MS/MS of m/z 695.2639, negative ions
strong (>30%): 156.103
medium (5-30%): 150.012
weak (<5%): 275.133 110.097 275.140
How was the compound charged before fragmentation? [2M-H]-. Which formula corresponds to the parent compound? C17H21ClN4O2. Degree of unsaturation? 9. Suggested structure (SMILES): N1(Cc2cn(-c3ccc(Cl)cc3)nn2)C(C)CCC(C(=O)O)C1C. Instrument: Bruker timsTOF Pro 2. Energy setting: 60 eV. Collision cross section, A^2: 258.6.
